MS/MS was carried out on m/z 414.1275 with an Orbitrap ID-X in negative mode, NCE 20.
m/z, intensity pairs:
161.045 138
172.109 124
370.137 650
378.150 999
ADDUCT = [M+Cl]-
CANDIDATE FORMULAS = C20H27Cl2N3 (-0.3 ppm), C14H25N3O9 (-2.6 ppm), C12H24F3N3O7 (+3.9 ppm), C12H25ClF3N5O3 (-4.5 ppm); 41 CHNOPSFCl formulas within 5 ppm
FORMULA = C14H25N3O9
CLASS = Carbohydrates and carbohydrate conjugates
SMILES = C1(C)OC(OC2C(O)C(O)C(O)C(O)C2O)C(N)CC1N=C(N)C(=O)O
NAME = Kasuminl
MAIN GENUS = Streptomyces
